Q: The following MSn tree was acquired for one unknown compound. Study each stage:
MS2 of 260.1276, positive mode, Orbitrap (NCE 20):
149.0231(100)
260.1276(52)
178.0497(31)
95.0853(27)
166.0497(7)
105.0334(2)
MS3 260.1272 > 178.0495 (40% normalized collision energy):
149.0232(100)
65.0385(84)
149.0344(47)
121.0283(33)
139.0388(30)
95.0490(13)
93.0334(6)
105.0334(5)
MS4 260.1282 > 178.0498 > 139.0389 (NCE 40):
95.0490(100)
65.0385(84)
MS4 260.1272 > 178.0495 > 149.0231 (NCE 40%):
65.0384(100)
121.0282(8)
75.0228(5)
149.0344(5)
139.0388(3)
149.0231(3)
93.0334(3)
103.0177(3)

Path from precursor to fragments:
C15H18NO3+ -(C6H10)-> C9H8NO3+ -(C2HN)-> C7H7O3+
C15H18NO3+ -(C6H10)-> C9H8NO3+ -(CH3N)-> C8H5O3+
Q: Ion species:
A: [M+H]+
Q: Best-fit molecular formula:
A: C15H17NO3
Q: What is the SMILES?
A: CC1(C)C2CN(C(=O)c3ccc(C(=O)O)cc3)CC21
